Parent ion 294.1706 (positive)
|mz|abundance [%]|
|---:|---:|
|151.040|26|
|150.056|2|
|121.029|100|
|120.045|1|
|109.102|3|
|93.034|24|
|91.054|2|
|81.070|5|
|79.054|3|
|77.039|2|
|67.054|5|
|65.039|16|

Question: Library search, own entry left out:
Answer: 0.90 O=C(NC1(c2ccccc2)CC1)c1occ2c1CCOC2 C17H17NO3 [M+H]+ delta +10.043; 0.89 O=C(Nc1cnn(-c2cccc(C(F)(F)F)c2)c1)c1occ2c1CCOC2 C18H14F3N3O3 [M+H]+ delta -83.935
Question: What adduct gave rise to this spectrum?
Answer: [M+H]+
Question: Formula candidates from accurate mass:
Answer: C13H24FNO5 (-1.8 ppm), C16H23NO4 (+2.1 ppm), C10H24N5O3P (+5.6 ppm); 14 CHNOPSFCl formulas within 10 ppm
Question: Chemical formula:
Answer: C16H23NO4
Question: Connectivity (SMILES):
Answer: CC1(C)CC(NC(=O)c2occ3c2CCOC3)C(C)(C)O1
Question: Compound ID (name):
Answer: N-(2,2,5,5-tetramethyloxolan-3-yl)-4H,6H,7H-furo[3,4-c]pyran-1-carboxamide
Question: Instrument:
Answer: Bruker timsTOF Pro 2
Question: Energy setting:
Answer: 60 eV
Question: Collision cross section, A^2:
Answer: 172.0
